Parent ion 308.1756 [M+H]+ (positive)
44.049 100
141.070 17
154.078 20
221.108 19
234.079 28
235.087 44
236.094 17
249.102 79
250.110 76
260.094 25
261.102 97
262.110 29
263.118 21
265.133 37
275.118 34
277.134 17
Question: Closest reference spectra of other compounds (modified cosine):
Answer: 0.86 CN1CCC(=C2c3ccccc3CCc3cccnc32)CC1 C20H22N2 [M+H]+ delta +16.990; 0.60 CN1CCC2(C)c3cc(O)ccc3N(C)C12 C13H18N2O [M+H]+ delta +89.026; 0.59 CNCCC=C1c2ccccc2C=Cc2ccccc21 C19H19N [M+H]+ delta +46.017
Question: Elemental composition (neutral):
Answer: C19H21N3O
Question: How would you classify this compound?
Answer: Benzazepines
Question: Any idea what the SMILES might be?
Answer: c1(C=O)cnc2n1CCc1ccccc1C2=C1CCN(C)CC1
Question: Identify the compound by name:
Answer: Alcaftadine
Question: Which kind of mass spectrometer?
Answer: Orbitrap ID-X
Question: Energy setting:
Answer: NCE 60
